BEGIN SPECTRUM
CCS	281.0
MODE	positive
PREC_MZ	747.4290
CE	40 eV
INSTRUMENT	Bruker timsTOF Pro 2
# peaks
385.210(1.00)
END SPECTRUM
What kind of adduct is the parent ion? [2M+Na]+. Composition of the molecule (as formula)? C20H30N2O4. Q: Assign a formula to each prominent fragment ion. 385.210 C20H30N2NaO4+.
